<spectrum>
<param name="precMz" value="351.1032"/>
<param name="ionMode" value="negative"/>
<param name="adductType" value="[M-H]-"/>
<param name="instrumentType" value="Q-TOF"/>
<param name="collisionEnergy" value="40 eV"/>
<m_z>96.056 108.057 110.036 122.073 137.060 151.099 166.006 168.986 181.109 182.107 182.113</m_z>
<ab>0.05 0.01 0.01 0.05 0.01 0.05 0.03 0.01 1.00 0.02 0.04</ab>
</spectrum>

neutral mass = 352.1102
fragments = 181.109 C8H13N4O-; 166.006 C8H5ClNO-; 151.099 C7H11N4-; 96.056 C4H6N3-
formula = C16H18ClFN4O2
rdbe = 9
groups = amide; benzene ring; aryl fluoride; aryl chloride
smiles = Cc1nnc(C2OCCC2CNC(=O)Cc2cccc(Cl)c2F)[nH]1
